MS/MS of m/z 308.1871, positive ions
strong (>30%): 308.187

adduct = [M+H]+
formula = C18H21N5
precursor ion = C18H22N5+
instrument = Orbitrap ID-X
collision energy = NCE 20
